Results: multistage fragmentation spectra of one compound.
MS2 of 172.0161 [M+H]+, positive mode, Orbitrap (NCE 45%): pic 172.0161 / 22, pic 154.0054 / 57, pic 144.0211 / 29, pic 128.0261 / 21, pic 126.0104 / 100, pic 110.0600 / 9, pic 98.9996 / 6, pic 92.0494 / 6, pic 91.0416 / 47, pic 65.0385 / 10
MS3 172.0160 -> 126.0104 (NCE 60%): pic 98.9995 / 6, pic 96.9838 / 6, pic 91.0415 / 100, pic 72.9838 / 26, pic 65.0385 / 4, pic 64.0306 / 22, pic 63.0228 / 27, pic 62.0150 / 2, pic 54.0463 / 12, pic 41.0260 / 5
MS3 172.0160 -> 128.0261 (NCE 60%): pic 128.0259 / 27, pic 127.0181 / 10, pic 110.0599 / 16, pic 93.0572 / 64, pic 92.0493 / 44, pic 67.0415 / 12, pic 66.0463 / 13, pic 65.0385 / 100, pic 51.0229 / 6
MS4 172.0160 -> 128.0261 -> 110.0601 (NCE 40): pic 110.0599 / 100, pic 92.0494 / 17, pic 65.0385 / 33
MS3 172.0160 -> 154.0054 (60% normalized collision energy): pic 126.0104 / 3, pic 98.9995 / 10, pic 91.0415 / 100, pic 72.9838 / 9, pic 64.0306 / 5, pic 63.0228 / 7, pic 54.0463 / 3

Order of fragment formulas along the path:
C7H7ClNO2+ -(CH2O2)-> C6H5ClN+
C7H7ClNO2+ -(CO2)-> C6H7ClN+
C7H7ClNO2+ -(H2O)-> C7H5ClNO+
Assigned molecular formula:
C7H6ClNO2
Please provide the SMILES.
Cc1c(Cl)cncc1C(=O)O
Compound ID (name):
5-Chloro-4-methylnicotinic acid
